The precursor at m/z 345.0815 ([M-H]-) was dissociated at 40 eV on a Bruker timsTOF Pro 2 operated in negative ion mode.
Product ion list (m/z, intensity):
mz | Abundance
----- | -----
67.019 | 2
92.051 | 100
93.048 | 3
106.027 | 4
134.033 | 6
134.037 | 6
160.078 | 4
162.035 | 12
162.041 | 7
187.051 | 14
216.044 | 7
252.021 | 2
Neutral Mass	346.0884
Formula	C18H16ClFN2O2
Fragments	187.051 C10H7N2O2-, 106.027 C6H4NO-, 92.051 C6H6N-
Groups	amide; benzene ring; pyrrolidine; aryl fluoride; aryl chloride
Smiles	O=C(Nc1ccccc1)C1CCCN1C(=O)c1ccc(F)cc1Cl
